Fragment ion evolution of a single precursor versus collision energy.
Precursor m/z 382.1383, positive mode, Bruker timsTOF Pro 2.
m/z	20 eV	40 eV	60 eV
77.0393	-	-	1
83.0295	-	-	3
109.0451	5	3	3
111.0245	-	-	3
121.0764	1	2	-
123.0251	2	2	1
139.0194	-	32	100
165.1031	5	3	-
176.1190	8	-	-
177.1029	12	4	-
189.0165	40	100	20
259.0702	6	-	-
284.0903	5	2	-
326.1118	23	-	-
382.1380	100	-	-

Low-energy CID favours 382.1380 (C18H19F3N3O3+), whereas high-energy CID favours 139.0194 (C7H4FO2+).
Question: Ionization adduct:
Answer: [M+H]+
Question: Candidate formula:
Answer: C18H18F3N3O3
Question: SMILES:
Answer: CCc1nnc(C23CCC2CCN3C(=O)c2ccc(OC(F)F)cc2F)o1
